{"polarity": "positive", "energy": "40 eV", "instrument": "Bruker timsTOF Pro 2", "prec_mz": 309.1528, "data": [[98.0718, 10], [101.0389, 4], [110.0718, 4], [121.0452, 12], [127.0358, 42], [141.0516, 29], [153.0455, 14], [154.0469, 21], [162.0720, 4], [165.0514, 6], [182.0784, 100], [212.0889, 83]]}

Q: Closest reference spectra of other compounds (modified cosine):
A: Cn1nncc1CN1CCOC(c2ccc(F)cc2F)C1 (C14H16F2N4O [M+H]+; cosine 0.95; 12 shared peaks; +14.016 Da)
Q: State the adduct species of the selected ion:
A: [M+H]+
Q: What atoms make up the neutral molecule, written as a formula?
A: C15H18F2N4O
Q: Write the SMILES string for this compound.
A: CCn1nncc1CN1CCOC(c2ccc(F)cc2F)C1
